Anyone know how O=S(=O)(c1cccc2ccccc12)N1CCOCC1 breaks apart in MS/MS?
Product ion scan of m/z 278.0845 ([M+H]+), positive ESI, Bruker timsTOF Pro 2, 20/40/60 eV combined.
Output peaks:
mz_values = [77.0386, 86.0602, 101.0389, 126.0464, 127.0548, 143.0498, 155.0604, 191.0171, 278.0859]
intensity_values = [6, 6, 2, 4, 100, 3, 4, 19, 6]
ann = ["C6H5+", "C4H8NO+", "", "C10H6+", "C10H7+", "", "", "C10H7O2S+", "C14H16NO3S+"]
